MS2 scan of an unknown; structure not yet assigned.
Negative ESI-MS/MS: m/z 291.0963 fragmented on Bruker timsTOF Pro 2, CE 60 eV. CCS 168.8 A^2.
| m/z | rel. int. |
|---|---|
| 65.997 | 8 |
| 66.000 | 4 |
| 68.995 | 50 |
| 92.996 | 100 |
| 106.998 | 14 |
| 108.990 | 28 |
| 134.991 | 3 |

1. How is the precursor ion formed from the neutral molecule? [M-H]-
2. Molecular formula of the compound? C12H15F3N2O3
3. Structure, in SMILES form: Cc1noc(C(F)(F)F)c1C(=O)NCC1(C)CCOC1
